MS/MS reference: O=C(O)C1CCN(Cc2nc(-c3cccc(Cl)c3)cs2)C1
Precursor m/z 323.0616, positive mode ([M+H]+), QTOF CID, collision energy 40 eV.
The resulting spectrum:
big peaks, >30% at m/z 128.071 [C6H10NO2+].
mid-size peaks, 5-30% at m/z 167.980 207.998 [C10H7ClNS+].
small peaks, <5% at m/z 110.061 [C6H8NO+] 195.999 [C9H7ClNS+].
